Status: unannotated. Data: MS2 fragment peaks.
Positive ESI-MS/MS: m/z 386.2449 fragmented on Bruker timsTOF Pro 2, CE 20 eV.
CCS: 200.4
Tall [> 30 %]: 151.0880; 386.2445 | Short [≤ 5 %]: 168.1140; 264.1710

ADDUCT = [M+H]+
NEUTRAL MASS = 385.2365
PRECURSOR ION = C22H32N3O3+
FRAGMENTS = 151.0880 C8H11N2O+
FORMULA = C22H31N3O3
RDBE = 9
GROUPS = amide, benzene ring, pyrazole
SMILES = CCOc1ccc(C2(CNC(=O)c3cn(C)nc3C(C)C)CCOCC2)cc1
